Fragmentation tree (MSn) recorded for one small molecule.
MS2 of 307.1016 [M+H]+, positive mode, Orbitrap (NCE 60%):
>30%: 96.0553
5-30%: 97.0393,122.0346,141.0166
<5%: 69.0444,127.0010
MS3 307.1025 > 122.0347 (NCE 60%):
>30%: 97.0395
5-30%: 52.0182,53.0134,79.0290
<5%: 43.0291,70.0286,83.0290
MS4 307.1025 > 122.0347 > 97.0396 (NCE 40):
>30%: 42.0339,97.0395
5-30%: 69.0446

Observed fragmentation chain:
C14H16FN4OS+ -(C9H12FNS)-> C5H4N3O+
formula	C14H15FN4OS
smiles	n1cccnc1NC(=O)NCCCSc1ccc(F)cc1
